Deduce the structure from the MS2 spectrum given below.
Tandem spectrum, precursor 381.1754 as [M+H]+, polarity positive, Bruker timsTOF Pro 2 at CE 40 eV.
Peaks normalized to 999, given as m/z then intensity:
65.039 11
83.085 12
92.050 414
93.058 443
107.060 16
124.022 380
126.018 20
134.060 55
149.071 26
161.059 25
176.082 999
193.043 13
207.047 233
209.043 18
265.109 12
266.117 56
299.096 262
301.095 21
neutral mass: 380.1671
precursor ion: C21H25N4OS+
fragments: 299.096 C15H15N4OS+, 176.082 C9H10N3O+, 124.022 C6H6NS+, 93.058 C6H7N+, 92.050 C6H6N+
formula: C21H24N4OS
groups: methoxy; thioether; benzene ring; pyridine
smiles: COc1ccc(-c2nnc(SCc3cccnc3)n2C2CCCCC2)cc1
